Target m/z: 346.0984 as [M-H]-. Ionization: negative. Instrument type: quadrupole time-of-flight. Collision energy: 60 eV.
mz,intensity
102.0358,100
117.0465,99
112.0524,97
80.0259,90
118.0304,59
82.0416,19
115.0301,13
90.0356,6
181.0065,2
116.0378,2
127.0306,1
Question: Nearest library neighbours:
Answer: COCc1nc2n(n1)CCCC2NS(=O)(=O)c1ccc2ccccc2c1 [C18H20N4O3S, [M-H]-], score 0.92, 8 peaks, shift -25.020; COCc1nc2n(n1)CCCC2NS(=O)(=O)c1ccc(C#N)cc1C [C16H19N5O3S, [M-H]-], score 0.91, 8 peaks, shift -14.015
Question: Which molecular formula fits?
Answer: C15H17N5O3S
Question: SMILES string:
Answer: C1CCn2nc(COC)nc2C1NS(=O)(=O)c1ccc(C#N)cc1
Question: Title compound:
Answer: 4-cyano-N-[2-(methoxymethyl)-5H,6H,7H,8H-[1,2,4]triazolo[1,5-a]pyridin-8-yl]benzene-1-sulfonamide
